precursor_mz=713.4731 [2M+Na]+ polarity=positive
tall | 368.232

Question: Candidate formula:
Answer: C20H31N3O2
Question: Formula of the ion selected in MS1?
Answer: C40H62N6NaO4+
Question: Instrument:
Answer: Bruker timsTOF Pro 2
Question: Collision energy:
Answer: 20 eV
Question: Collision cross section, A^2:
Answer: 271.2
